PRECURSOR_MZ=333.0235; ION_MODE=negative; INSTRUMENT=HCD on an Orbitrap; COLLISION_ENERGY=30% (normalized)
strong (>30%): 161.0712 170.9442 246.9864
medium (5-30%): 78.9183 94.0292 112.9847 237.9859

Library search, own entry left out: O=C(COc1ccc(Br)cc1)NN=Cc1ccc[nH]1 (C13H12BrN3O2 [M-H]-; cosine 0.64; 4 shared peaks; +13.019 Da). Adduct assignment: [M-H]-. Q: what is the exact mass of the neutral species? 334.0317. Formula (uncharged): C15H15BrN2O2. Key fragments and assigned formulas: 237.9859 C10H9BrNO-, 170.9442 C6H4BrO-, 161.0712 C9H9N2O-, 78.9183 Br-. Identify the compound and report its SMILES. CC(C)(Oc1ccc(Br)cc1)C(=O)Nc1cccnc1. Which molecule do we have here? 2-(4-bromophenoxy)-2-methyl-N-(3-pyridinyl)propanamide.
